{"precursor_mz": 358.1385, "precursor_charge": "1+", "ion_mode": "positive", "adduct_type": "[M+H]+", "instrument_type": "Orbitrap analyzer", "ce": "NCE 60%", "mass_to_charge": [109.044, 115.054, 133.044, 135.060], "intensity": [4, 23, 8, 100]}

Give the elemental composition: C19H20FN3OS. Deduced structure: O=C(N1CC2CN(c3nccs3)CC2C1)C1(c2ccc(F)cc2)CC1.
